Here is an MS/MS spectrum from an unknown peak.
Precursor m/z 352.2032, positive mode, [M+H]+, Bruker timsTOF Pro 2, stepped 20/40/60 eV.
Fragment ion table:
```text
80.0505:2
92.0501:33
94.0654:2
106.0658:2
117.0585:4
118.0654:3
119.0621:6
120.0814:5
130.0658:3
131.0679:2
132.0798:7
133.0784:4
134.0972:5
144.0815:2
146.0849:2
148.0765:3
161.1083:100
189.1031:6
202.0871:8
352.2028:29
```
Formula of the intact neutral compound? C21H25N3O2. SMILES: COc1ccc2c(c1)CCCN2C(=O)CN(Cc1ccccn1)C1CC1.
